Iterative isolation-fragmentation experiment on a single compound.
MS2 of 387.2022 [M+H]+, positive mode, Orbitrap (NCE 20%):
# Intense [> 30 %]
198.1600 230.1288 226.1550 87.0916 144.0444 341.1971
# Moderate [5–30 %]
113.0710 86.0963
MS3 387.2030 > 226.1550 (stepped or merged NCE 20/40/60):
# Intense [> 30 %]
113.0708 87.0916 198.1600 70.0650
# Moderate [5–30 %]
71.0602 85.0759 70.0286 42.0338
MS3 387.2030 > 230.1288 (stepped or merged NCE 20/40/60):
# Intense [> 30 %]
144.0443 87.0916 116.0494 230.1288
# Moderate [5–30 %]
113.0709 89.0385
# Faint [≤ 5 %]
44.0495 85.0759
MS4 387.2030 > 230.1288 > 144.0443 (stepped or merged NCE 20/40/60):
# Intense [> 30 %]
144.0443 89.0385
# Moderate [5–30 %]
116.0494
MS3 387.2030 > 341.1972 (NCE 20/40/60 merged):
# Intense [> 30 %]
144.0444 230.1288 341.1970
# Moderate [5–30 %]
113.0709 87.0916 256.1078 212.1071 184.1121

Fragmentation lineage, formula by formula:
C20H27N4O4+ -(C9H7NO2)-> C11H20N3O2+
C20H27N4O4+ -(C7H11NO3)-> C13H16N3O+ -(C4H10N2)-> C9H6NO+
C20H27N4O4+ -(CH2O2)-> C19H25N4O2+
{"formula": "C20H26N4O4", "smiles": "CCC(C)C(NC(=O)N1CCN(C(=O)c2cc3ccccc3[nH]2)CC1)C(=O)O"}
